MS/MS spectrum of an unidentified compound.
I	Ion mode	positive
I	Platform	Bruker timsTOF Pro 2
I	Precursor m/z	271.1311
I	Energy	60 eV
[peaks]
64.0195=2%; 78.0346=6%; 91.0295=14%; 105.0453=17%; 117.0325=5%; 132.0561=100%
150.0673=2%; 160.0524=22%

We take [M+H]+, so the intact neutral weighs 271.1311 - 1.0073 = 270.1238 Da.
10 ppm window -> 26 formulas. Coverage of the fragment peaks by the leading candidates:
C10H15FN6O2 -0.8 ppm, 100%
C11H19N4O2P -2.7 ppm, 100%
C13H14N6O +3.4 ppm, 100%
C10H18N6OS -9.1 ppm, 100%
Coverage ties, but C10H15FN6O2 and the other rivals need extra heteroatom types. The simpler C13H14N6O is right (+3.4 ppm; RDBE 10).
Explaining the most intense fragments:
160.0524 C8H6N3O+, loss of C5H9N3
132.0561 C7H6N3+, loss of C6H9N3O
91.0295 C5H3N2+, loss of C8H12N4O
78.0346 C5H4N+, loss of C8H11N5O
Portions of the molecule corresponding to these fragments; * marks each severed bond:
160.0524 *C(=O)c1cnc2c(c1)ncn2C
132.0561 *c1cnc2c(c1)ncn2C
Note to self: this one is Cn1cnc2cc(C(=O)NCCn3ccnc3)cnc21, C13H14N6O.
